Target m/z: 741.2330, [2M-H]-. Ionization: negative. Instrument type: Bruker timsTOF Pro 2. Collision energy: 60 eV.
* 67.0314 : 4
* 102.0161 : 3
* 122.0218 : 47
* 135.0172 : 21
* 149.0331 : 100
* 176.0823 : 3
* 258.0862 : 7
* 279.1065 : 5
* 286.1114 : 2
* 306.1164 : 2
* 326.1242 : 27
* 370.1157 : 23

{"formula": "C15H16F3N5O3", "smiles": "Cn1ncc(C(F)(F)F)c1C(=O)N1CCC(n2cc(C(=O)O)cn2)CC1", "name": "1-{1-[1-methyl-4-(trifluoromethyl)-1H-pyrazole-5-carbonyl]piperidin-4-yl}-1H-pyrazole-4-carboxylic acid"}
